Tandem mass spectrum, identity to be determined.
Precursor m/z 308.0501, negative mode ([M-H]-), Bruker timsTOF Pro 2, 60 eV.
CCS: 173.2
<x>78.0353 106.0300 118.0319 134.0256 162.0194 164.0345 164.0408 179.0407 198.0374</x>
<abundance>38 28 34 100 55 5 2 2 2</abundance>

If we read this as [M-H]-, the neutral should be 308.0501 + 1.0073 = 309.0574 Da.
Taking C15H13ClFNO3 from the 67 candidates at 10 ppm (+1.9 ppm error, RDBE 9).
Sub-formulas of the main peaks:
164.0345 C8H6NO3-, loss of C7H6ClF
162.0194 C8H4NO3-, loss of C7H8ClF
106.0300 C6H4NO-, loss of C9H8ClFO2
Structural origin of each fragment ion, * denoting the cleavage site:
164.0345 *Oc1ccc(NC(*)=O)cc1CO
162.0194 *Oc1ccc(NC(*)=O)cc1CO
Confirmed: COc1ccc(NC(=O)c2cccc(Cl)c2F)cc1CO (C15H13ClFNO3).
